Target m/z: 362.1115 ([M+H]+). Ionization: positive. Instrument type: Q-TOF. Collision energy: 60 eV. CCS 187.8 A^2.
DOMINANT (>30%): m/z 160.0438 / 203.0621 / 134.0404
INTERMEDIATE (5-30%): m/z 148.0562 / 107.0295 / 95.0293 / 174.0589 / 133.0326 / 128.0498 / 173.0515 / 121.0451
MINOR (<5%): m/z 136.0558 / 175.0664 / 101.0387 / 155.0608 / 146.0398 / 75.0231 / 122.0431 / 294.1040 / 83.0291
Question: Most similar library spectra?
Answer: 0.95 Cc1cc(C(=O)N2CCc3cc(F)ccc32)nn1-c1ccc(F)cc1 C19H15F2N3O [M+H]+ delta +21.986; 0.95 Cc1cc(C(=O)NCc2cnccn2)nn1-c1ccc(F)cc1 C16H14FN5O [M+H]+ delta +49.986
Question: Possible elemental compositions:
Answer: C10H16ClF4N7O (+0.3 ppm), C13H26ClFNO3PS (-0.4 ppm), C18H14F3N3O2 (+1.1 ppm), C16H22ClFNO3P (+9.0 ppm); 101 CHNOPSFCl formulas within 10 ppm
Question: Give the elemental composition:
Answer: C18H14F3N3O2
Question: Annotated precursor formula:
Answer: C18H15F3N3O2+
Question: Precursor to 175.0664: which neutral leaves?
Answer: C8H7F2NO2
Question: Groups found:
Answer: amide; benzene ring; pyrazole; aryl fluoride
Question: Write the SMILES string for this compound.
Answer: Cc1cc(C(=O)Nc2ccc(OC(F)F)cc2)nn1-c1ccc(F)cc1
